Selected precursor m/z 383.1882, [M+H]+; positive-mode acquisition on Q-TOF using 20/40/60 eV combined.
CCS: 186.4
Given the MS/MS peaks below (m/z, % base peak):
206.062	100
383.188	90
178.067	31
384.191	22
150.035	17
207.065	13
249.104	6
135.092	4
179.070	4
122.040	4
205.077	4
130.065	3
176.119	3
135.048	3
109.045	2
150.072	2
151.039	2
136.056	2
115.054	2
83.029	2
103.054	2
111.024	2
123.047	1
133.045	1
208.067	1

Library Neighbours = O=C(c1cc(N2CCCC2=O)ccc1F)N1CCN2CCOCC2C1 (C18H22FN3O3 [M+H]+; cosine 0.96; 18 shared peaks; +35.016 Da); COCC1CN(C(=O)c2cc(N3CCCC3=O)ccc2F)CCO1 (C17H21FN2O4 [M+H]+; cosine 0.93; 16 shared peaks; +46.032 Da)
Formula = C21H23FN4O2
Precursor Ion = C21H24FN4O2+
Fragments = 206.062 C11H9FNO2+, 178.067 C10H9FNO+, 150.035 C8H5FNO+
Rdbe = 12
Groups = amide; lactam; benzene ring; pyridine; piperazine; aryl fluoride
Smiles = Cc1ccnc(N2CCN(C(=O)c3cc(N4CCCC4=O)ccc3F)CC2)c1
Name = 1-{4-fluoro-3-[4-(4-methylpyridin-2-yl)piperazine-1-carbonyl]phenyl}pyrrolidin-2-one
